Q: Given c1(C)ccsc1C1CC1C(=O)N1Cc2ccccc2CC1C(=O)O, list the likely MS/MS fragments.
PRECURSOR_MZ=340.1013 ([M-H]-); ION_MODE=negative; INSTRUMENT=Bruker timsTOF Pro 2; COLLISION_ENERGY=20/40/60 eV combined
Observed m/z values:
over 30% | 340.1011, 296.1120, 97.0124
5 to 30% | 198.0945, 198.0905, 70.9965
up to 5% | 163.0210, 137.0418
CCS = 185.2
